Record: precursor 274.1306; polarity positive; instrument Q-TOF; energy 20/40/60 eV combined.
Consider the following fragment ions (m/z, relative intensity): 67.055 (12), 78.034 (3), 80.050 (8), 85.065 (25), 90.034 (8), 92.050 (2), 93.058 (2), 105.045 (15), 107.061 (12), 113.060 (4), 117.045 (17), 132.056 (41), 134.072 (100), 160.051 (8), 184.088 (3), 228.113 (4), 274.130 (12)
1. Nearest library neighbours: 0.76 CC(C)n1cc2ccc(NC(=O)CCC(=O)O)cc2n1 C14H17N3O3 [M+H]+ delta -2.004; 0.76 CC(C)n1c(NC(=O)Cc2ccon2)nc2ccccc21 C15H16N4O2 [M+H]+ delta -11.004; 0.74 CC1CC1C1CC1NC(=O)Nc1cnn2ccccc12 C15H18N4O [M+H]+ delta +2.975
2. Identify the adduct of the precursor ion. [M+H]+
3. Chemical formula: C13H15N5O2
4. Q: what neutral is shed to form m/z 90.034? C7H12N4O2
5. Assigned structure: C(=O)(Nc1cccc(-n2cnnn2)c1)C1CCOCC1
